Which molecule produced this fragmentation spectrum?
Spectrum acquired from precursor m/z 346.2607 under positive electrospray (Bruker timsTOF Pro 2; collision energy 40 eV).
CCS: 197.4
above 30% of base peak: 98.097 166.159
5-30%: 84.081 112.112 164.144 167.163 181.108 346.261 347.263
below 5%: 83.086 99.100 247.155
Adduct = [M+H]+
Formula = C19H31N5O
Smiles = c1cc(NC2CCN(CC3CCCC3)CC2)nc(N2CCOCC2)n1
